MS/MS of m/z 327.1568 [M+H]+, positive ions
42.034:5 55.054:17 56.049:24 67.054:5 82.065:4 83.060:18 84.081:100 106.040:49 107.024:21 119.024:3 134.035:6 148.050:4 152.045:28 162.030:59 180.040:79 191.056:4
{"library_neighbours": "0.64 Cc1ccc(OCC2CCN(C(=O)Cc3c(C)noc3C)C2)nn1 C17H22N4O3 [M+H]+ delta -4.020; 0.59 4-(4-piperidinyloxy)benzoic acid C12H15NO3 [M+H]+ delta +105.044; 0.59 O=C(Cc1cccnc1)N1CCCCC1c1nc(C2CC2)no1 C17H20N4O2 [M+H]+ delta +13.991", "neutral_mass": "326.1491", "candidate_formulas": "C16H18N6O2 (+1.2 ppm), C10H24Cl2N8 (-1.8 ppm), C13H19FN6O3 (-2.3 ppm); 23 CHNOPSFCl formulas within 5 ppm", "formula": "C16H18N6O2", "fragments": "162.030 C7H4N3O2+; 134.035 C6H4N3O+; 106.040 C5H4N3+; 84.081 C5H10N+; 83.060 C4H7N2+; 56.049 C3H6N+; 55.054 C4H7+; 42.034 C2H4N+", "diagnostic_ions": "84.081 = tetrahydropyridinium (piperidine type)", "smiles": "c1nn(C2CCN(C(=O)c3ccnc4[nH]c(=O)[nH]c34)CC2)cc1C", "instrument": "Orbitrap ID-X", "collision_energy": "NCE 60%"}
